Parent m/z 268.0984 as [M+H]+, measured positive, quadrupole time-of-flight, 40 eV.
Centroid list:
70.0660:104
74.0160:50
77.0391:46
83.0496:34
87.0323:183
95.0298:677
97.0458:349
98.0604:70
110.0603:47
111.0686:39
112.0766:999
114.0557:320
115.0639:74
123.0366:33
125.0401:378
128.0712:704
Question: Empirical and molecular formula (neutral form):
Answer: C13H14FNO4
Question: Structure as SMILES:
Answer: c1(F)cccc(OCC(=O)N2CCC(C(=O)O)C2)c1
Question: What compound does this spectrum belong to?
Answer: 1-[2-(3-fluorophenoxy)acetyl]pyrrolidine-3-carboxylic acid
